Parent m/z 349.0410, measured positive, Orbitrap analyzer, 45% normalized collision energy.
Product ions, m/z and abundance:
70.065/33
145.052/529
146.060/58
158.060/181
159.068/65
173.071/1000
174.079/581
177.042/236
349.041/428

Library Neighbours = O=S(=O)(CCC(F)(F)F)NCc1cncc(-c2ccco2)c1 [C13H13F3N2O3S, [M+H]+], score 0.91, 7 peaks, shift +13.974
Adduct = [M+H]+
Formula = C16H13ClN2O3S
Fragments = 174.079 C10H10N2O+; 173.071 C10H9N2O+; 158.060 C10H8NO+; 146.060 C9H8NO+
Smiles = O=S(=O)(NCc1cncc(-c2ccco2)c1)c1ccccc1Cl
